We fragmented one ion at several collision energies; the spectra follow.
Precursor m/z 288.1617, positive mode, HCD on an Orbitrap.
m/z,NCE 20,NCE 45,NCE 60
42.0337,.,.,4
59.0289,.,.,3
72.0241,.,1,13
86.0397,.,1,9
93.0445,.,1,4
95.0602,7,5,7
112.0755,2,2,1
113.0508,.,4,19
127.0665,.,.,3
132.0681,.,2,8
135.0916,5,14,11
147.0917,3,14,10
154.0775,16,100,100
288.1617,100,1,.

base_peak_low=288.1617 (C15H19FN5+); base_peak_high=154.0775 (C7H9FN3+)
{"adduct": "[M+H]+", "fragments": "154.0775 C7H9FN3+; 147.0917 C9H11N2+; 135.0916 C8H11N2+; 113.0508 C5H6FN2+", "formula": "C15H18FN5", "smiles": "Cc1cc(C)nc(C2CN(c3nc(C)nc(C)c3F)C2)n1"}
